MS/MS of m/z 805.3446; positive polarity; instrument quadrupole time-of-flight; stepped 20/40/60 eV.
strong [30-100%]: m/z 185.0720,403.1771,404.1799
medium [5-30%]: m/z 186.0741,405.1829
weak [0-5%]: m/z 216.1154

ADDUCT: [2M+H]+
FORMULA: C23H22N4O3
PRECURSOR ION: C46H45N8O6+
FRAGMENTS: 403.1771 C23H23N4O3+, 185.0720 C11H9N2O+
GROUPS: amide, imide, benzene ring
SMILES: c1(C(=O)N(C)C2CC(=O)N(Cc3ccccc3)C2=O)ccc2nc(C)c(C)nc2c1
